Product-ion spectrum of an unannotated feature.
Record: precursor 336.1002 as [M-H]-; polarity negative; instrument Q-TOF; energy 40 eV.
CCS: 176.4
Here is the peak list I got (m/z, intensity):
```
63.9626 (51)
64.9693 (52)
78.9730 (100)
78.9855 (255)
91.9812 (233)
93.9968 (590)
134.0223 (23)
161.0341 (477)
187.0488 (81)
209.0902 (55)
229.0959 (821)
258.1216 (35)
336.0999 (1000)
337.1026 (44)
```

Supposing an [M-H]- ion, M works out to 336.1002 + 1.0073 = 337.1075 Da.
Taking C13H18F3N3O2S from the 68 candidates at 10 ppm (+0.9 ppm error, RDBE 5).
Working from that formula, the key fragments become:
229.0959 C11H12F3N2-, loss of C2H5NO2S
161.0341 C6H4F3N2-, loss of C7H13NO2S
93.9968 CH4NO2S-, loss of C12H13F3N2
91.9812 CH2NO2S-, loss of C12H15F3N2
78.9855 CH3O2S-, loss of C12H14F3N3
Fragment-to-structure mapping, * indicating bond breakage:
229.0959 *C1CCCN(c2cc(C(F)(F)F)ccn2)C1
161.0341 *N(*)c1cc(C(F)(F)F)ccn1
93.9968 *NS(C)(=O)=O
91.9812 *NS(C)(=O)=O
In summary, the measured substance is CS(=O)(=O)NCC1CCCN(c2cc(C(F)(F)F)ccn2)C1, of composition C13H18F3N3O2S.
